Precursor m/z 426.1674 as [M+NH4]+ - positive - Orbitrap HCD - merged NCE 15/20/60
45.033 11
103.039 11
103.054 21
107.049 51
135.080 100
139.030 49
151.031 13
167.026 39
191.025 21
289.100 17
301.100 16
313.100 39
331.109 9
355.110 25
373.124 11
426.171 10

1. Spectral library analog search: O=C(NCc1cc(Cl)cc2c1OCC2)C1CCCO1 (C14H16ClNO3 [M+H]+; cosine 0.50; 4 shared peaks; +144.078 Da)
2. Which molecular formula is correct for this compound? C21H25ClO6
3. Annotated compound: Dapagliflozin
4. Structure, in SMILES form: CCOc1ccc(Cc2cc(C3OC(CO)C(O)C(O)C3O)ccc2Cl)cc1
